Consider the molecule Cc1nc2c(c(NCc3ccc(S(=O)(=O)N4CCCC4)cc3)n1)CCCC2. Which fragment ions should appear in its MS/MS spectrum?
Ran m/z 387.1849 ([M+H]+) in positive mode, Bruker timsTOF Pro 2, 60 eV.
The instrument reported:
strong (>30%): 160.112 253.158
medium (5-30%): 89.039 [C7H5+] 90.047 [C7H6+] 91.054 [C7H7+] 118.066 [C8H8N+] 121.077 [C7H9N2+] 148.096 162.103 [C9H12N3+] 164.119 [C9H14N3+] 224.119 [C14H14N3+] 238.134 [C15H16N3+] 252.150 [C16H18N3+]
weak (<5%): 106.066 [C7H8N+] 131.077 147.092 [C9H11N2+]
